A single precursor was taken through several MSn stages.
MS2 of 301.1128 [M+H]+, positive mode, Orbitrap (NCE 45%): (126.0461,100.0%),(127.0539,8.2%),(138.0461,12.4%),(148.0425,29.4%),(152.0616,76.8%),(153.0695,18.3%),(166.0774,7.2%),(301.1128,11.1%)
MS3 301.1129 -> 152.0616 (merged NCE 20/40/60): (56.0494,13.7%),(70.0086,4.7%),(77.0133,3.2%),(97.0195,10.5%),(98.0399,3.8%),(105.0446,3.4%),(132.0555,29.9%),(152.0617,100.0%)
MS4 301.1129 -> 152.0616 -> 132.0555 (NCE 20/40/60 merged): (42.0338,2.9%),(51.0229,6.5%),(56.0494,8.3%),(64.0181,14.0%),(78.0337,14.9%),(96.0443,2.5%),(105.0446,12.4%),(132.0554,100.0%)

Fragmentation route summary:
C12H18FN4O2S+ -(C5H11NO2S)-> C7H7FN3+ -(FH)-> C7H6N3+
Q: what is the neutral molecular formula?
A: C12H17FN4O2S
Q: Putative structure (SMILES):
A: CN(CC1CN(c2ncncc2F)C1)S(=O)(=O)C1CC1
Q: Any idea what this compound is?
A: N-{[1-(5-fluoropyrimidin-4-yl)azetidin-3-yl]methyl}-N-methylcyclopropanesulfonamide
